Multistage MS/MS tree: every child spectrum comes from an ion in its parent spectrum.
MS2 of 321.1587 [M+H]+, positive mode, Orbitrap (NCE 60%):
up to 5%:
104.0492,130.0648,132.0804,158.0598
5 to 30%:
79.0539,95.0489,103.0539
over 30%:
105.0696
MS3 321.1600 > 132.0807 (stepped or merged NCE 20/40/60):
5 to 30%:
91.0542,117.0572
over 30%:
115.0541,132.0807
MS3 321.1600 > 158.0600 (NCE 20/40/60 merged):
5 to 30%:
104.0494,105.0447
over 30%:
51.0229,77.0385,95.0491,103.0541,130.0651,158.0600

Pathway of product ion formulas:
C20H21N2O2+ -(C11H11NO2)-> C9H10N+
C20H21N2O2+ -(C10H13NO)-> C10H8NO+
formula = C20H20N2O2
smiles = Cc1ccccc1CNC(=O)CCc1conc1-c1ccccc1
name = N-[(2-METHYLPHENYL)METHYL]-3-(3-PHENYL-1,2-OXAZOL-4-YL)PROPANAMIDE
